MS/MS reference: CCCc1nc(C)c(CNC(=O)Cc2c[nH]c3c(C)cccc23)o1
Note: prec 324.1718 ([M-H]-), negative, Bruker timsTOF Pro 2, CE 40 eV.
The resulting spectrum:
144.082[100] [C10H10N-],
124.077[78] [C7H10NO-],
142.066[63] [C10H8N-],
187.088[23] [C11H11N2O-],
130.066[11] [C9H8N-],
83.051[10],
126.092[8] [C7H12NO-],
86.062[8],
153.104[8] [C8H13N2O-],
236.120[6] [C15H14N3-],
171.069[6] [C11H9NO-],
170.061[6] [C11H8NO-],
83.061[5] [C4H7N2-],
136.076[4] [C8H10NO-],
254.130[4] [C15H16N3O-]
